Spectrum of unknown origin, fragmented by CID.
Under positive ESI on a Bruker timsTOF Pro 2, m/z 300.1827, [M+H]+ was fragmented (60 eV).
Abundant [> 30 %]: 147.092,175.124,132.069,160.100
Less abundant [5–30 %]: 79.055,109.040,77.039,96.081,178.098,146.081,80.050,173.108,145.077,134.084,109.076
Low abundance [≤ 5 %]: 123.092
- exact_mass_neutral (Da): 299.1746
- Any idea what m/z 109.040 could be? C5H5N2O+
- Based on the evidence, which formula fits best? C16H21N5O
- Anyone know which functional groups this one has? methoxy, aniline nitrogen, pyrrolidine, imidazole, pyrimidine
- Structure, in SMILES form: COc1ccnc(N2CCCC2c2nc3c([nH]2)CCCC3)n1
